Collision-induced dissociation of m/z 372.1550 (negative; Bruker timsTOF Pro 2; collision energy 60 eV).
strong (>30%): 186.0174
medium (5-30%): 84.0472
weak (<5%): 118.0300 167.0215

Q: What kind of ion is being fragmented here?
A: [M-H]-
Q: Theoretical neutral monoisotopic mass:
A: 373.1613
Q: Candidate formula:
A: C17H22F3N3O3
Q: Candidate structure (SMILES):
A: CC(C)Oc1ccc(CNC(=O)N2CCNC(=O)C2C)c(C(F)(F)F)c1
